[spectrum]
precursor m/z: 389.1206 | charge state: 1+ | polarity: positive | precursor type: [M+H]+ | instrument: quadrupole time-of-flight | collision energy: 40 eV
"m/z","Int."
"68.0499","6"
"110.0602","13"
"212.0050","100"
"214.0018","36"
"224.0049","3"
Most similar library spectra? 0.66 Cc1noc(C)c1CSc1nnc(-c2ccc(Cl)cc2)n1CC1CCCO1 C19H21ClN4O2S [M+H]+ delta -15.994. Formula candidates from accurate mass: C16H21F5O3S (+0.4 ppm), C19H21ClN4OS (+2.2 ppm), C17H25O6PS (+6.1 ppm), C16H31Cl2O2PS (-6.7 ppm); 161 CHNOPSFCl formulas within 10 ppm. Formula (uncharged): C19H21ClN4OS. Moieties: thioether; benzene ring; aryl chloride. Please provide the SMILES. Cc1noc(C)c1CSc1nnc(-c2ccccc2Cl)n1C1CCCC1.
